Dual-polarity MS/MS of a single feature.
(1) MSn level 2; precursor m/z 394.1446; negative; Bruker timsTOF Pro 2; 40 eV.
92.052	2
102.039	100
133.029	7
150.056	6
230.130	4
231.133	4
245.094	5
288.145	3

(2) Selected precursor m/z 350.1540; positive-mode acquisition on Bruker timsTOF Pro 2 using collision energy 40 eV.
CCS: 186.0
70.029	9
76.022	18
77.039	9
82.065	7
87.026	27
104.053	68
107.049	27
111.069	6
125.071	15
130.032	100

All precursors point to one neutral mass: 349.1464 from 394.1446 as [M+HCOO]-; 349.1467 from 350.1540 as [M+H]+.
1. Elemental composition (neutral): C17H23N3O3S
2. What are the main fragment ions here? from the [M+H]+ precursor, 130.032 C5H8NOS+, 107.049 C7H7O+, 104.053 C4H10NS+, 87.026 C4H7S+, 76.022 C2H6NS+
3. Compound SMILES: O=C(COc1ccccc1)N1CCC(NC(=O)N2CCSCC2)C1
